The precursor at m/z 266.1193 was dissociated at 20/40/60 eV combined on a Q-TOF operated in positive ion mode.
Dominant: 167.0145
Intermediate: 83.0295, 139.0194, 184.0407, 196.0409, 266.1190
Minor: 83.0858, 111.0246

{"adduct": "[M+H-CH3OH]+", "formula": "C15H20FNO4", "smiles": "C(CNC(=O)c1ccc(C(=O)O)cc1F)(OC)C(C)(C)C"}
